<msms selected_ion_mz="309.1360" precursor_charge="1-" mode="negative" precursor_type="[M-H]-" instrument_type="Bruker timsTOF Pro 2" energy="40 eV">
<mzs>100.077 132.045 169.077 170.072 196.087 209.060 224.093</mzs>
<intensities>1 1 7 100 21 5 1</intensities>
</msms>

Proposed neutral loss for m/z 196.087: C5H7NO2. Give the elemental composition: C17H18N4O2. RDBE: 11. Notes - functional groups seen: imide; benzene ring; pyrimidine. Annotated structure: CC(C)N1C(=O)CC(Nc2ccnc(-c3ccccc3)n2)C1=O. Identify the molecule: 3-[(2-phenylpyrimidin-4-yl)amino]-1-(propan-2-yl)pyrrolidine-2,5-dione.
